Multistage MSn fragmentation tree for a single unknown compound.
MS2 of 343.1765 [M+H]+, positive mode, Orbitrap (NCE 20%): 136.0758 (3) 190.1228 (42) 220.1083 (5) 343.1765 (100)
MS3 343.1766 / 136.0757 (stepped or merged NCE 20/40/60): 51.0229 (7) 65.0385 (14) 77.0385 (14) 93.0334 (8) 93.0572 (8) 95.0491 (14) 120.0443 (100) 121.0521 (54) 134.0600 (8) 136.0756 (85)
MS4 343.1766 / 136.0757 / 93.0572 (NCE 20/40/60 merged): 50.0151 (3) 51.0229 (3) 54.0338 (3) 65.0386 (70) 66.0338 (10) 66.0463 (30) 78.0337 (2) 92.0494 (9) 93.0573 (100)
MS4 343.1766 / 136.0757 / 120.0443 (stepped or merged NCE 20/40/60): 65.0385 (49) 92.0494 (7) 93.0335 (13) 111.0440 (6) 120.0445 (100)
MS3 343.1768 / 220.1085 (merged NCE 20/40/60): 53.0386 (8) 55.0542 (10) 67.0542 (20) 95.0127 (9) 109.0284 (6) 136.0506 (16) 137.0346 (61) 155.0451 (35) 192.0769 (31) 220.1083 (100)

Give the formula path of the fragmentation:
C18H23N4O3+, minus C10H13N3O2 gives C8H10NO+, minus C2H3O gives C6H7N+
C18H23N4O3+, minus C10H13N3O2 gives C8H10NO+, minus CH4 gives C7H6NO+
C18H23N4O3+, minus C7H9NO gives C11H14N3O2+
Empirical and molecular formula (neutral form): C18H22N4O3
Proposed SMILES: n1(C)nc(C(=O)NC2CCN(c3ccccc3OC)CC2)ccc1=O
